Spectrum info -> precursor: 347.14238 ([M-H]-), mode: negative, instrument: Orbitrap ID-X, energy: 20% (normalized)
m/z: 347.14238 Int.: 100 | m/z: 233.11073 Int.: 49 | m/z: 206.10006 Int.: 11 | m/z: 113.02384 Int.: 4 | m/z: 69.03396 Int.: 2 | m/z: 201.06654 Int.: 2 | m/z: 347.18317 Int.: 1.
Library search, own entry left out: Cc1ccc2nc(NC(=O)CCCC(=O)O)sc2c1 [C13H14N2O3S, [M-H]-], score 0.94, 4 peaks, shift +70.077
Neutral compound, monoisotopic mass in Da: 348.1508
Elemental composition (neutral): C18H24N2O3S
Composition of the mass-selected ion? C18H23N2O3S-
Can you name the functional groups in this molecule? carboxylic acid; amide; nitrile; thiophene
Translate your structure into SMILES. CC(C)(C)C1CCc2c(sc(NC(=O)CCCC(=O)O)c2C#N)C1
